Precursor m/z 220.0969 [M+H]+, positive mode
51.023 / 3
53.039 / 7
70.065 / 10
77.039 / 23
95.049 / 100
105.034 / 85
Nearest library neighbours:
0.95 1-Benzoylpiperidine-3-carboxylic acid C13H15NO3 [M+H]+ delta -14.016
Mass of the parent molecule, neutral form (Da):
219.0895
Which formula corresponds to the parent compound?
C12H13NO3
Predicted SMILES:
O=C(O)C1CCCN1C(=O)c1ccccc1
MS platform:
Orbitrap ID-X
Which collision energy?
NCE 60%
